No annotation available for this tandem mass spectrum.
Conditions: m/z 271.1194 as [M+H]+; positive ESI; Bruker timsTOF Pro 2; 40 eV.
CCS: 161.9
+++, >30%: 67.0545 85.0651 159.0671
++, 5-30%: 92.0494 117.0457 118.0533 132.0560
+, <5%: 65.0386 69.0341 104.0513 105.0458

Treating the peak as [M+H]+ leaves a neutral of 271.1194 - 1.0073 = 270.1121 Da.
Mass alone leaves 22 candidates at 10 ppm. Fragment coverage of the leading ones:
C14H14N4O2 +1.7 ppm, 100%
C13H18O6 +6.6 ppm, 75%
C8H16F2N4O4 -6.8 ppm, 75%
C11H20F2O3S +7.4 ppm, 74%
C9H20FN2O4P -8.7 ppm, 75%
With C14H14N4O2, the peak at m/z 118.0533 becomes C7H6N2+; with C13H18O6 it stays unassigned.
Going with C14H14N4O2 here - most fragments fit it, +1.7 ppm off, RDBE 10.
Fragments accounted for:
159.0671 C8H7N4+, loss of C6H8O2
118.0533 C7H6N2+, loss of C7H9N2O2
117.0457 C7H5N2+, loss of C7H10N2O2
85.0651 C5H9O+, loss of C9H6N4O
67.0545 C5H7+, loss of C9H8N4O2
65.0386 C5H5+, loss of C9H10N4O2
Likely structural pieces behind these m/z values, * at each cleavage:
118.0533 *c1n[nH]c2ccccc12
117.0457 *c1n[nH]c2ccccc12
85.0651 *C1CCOCC1
Everything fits o1nc(-c2n[nH]c3ccccc23)nc1C1CCOCC1, a C14H14N4O2 molecule.
